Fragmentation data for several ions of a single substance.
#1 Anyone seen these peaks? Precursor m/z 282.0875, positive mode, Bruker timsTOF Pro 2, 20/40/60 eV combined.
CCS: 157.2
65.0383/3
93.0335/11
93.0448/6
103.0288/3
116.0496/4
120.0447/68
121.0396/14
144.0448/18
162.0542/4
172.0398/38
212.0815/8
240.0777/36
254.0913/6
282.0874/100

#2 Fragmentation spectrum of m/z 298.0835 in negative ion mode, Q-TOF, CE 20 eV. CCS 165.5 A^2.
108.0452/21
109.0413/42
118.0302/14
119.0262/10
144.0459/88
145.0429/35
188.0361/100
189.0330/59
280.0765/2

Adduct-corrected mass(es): 299.0908 from 282.0875 as [M+H-H2O]+, 299.0908 from 298.0835 as [M-H]-.
Question: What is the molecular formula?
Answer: C15H13N3O4
Question: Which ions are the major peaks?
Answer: from the [M-H]- precursor, 188.0361 C10H6NO3-, 145.0429 C8H5N2O-, 144.0459 C9H6NO-, 109.0413 C5H5N2O-, 108.0452 C6H6NO-
Question: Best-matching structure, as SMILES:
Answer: O=C(CC1Oc2ccccc2NC1=O)Nc1cccnc1O
